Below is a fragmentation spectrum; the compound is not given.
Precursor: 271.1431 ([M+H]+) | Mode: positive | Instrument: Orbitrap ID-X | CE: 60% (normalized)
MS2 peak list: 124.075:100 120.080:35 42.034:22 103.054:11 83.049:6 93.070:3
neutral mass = 270.1368
precursor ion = C16H19N2O2+
fragments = 124.075 C7H10NO+; 120.080 C8H10N+; 103.054 C8H7+; 83.049 C5H7O+; 42.034 C2H4N+
diagnostic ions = 120.080 = phenylalanine immonium
formula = C16H18N2O2
rdbe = 9
groups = lactam, secondary amine, benzene ring, furan
smiles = c1ccc(CC2NC(c3ccc(C)o3)N(C)C2=O)cc1
